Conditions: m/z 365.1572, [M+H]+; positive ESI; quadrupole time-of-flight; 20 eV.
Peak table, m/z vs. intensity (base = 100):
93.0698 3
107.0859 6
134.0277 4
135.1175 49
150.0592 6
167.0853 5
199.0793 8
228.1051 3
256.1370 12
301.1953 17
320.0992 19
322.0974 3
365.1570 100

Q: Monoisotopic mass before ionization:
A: 364.1490
Q: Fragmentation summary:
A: 320.0992 C13H22NO4S2+, 301.1953 C15H29N2O2S+, 256.1370 C13H22NO2S+, 199.0793 C10H15O2S+, 135.1175 C10H15+
Q: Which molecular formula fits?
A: C15H28N2O4S2
Q: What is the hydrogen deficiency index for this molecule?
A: 3
Q: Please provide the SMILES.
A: CN(C)S(=O)(=O)CCCN1C2CC3CCC2(CS1(=O)=O)C3(C)C
